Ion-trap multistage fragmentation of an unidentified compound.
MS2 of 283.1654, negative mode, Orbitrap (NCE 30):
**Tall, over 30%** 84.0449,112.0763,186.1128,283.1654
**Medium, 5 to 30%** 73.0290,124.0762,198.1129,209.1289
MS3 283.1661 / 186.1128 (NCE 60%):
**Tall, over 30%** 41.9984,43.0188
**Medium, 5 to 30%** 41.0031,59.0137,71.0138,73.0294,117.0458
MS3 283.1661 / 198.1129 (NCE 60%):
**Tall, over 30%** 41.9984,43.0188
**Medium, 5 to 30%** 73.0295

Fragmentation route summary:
C14H23N2O4-, minus C5H7NO gives C9H16NO3-
C14H23N2O4-, minus C4H7NO gives C10H16NO3-
In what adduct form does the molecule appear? [M-H]-. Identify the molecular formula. C14H24N2O4. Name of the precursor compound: 1-cyclopropanecarbonyl-N-(2,3-dihydroxy-2-methylpropyl)piperidine-3-carboxamide. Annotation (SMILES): CC(O)(CO)CNC(=O)C1CCCN(C(=O)C2CC2)C1.
